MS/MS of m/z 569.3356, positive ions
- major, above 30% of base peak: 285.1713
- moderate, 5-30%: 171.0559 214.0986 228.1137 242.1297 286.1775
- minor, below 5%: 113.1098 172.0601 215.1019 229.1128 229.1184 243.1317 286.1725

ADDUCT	[2M+H]+
FORMULA	C16H20N4O
SMILES	CC1CN(C)CCN1C(=O)c1ccn(-c2ccccc2)n1
NAME	2,4-dimethyl-1-(1-phenyl-1H-pyrazole-3-carbonyl)piperazine
INSTRUMENT	Bruker timsTOF Pro 2
COLLISION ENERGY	40 eV
CCS	247.6
